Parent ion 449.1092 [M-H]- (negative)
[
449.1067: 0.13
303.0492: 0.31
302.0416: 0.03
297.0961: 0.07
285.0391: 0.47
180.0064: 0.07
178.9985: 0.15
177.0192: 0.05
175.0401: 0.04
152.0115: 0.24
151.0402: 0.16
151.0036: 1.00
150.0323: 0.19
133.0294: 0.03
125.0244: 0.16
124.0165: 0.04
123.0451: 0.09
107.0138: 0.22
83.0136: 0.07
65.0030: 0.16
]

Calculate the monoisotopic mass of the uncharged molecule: 450.1162
Determine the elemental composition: C21H22O11
What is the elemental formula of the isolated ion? C21H21O11-
Fragment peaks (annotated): 285.0391 C15H9O6-, 152.0115 C7H4O4-, 151.0036 C7H3O4-, 150.0323 C8H6O3-, 107.0138 C6H3O2-
Class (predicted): Flavonoids / Flavonoid glycosides
Biosynthesis-based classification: Shikimates and Phenylpropanoids; Flavonoids; Dihydroflavonols
Q: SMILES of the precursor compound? CC1OC(OC2C(=O)c3c(O)cc(O)cc3OC2c2ccc(O)c(O)c2)C(O)C(O)C1O
Title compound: Astilbin
What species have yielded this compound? Smilax glabra, Vitis vinifera, among others
Instrument: Orbitrap ID-X
Collision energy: merged NCE 20/30/60
